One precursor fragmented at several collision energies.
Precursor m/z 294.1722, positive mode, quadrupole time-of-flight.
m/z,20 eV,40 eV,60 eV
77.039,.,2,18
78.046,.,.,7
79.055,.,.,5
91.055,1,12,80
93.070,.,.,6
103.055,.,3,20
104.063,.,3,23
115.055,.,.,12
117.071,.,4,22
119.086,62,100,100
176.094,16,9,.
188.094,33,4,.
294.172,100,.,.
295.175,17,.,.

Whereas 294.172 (C17H20N5+) is the most intense fragment under gentle conditions, 119.086 (C9H11+) prevails under harsh ones.
1. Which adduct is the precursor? [M+H]+
2. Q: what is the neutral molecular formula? C17H19N5
3. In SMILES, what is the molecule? c1cc(CNc2ncnc3c2ncn3C2CC2)c(C)cc1C
